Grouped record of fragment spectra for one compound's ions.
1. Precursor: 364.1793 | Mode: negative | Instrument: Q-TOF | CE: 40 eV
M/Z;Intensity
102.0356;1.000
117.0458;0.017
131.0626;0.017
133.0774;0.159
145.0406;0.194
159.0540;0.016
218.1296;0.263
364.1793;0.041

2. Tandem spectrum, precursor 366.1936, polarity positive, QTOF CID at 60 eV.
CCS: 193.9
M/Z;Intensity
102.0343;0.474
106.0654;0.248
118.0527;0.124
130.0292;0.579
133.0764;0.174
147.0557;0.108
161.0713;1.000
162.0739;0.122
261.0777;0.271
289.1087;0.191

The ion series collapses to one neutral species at 365.1866 from 364.1793 as [M-H]-, 365.1863 from 366.1936 as [M+H]+.
Formula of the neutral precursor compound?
C20H23N5O2
Annotate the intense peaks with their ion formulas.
from the [M-H]- precursor, 218.1296 C12H16N3O-; 145.0406 C8H5N2O-; 133.0774 C8H9N2-; 102.0356 C7H4N-
Molecular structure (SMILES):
C1(CNC(=O)c2ccc(C#N)cc2)CCn2ncc(C(=O)NC(C)C)c2C1
